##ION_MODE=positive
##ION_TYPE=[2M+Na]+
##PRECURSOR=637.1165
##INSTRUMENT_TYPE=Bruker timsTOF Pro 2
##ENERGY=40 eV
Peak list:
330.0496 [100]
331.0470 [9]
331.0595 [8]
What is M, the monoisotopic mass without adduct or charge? 307.0627. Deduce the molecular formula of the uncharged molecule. C13H13N3O4S. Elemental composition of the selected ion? C26H26N6NaO8S2+.
